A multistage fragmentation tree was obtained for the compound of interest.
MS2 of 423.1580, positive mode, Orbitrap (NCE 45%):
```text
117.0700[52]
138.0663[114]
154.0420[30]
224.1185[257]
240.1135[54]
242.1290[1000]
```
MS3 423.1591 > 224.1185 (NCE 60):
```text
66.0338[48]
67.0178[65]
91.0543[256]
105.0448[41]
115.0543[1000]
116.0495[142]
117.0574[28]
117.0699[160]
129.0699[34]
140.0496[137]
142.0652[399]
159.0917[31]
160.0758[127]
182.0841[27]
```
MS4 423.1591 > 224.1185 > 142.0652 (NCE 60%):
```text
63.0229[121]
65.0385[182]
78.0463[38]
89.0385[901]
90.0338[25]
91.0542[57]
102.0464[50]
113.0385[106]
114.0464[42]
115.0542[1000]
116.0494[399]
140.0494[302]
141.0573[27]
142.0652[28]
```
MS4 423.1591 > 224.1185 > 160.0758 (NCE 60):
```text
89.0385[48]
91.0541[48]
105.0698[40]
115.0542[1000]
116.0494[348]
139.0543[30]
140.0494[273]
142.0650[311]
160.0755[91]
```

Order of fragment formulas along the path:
C23H24ClN4O2+ -(C9H10ClNO2)-> C14H14N3+
- Identify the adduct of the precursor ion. [M+H]+
- Which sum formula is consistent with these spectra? C23H23ClN4O2
- Which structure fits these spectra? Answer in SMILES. Cc1ccc(NC(=O)COc2cc(C)nc(N3CCc4ccccc4C3)n2)c(Cl)c1
